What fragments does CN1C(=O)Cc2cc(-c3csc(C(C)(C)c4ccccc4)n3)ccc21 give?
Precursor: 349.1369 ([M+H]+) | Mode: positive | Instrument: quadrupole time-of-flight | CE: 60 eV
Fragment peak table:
91.055|100
115.055|7
119.086|14
132.082|15
142.066|10
143.073|8
147.027|20
148.035|22
160.077|22
171.069|28
174.038|11
175.046|11
176.053|31
203.041|23
203.064|9
204.048|12
231.059|13
257.075|10
318.083|16
333.106|21
